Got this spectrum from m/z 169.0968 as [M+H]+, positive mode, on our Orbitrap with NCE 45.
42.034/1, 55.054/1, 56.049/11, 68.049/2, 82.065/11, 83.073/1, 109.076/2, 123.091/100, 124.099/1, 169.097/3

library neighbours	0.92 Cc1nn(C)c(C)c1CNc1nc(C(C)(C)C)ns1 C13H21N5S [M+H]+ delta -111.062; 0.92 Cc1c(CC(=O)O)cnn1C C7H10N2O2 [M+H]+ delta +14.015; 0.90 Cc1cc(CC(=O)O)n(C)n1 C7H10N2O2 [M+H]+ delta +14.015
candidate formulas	C8H12N2O2 (-2.1 ppm)
formula	C8H12N2O2
fragments	123.091 C7H11N2+
smiles	Cc1nn(C)c(C)c1CC(=O)O
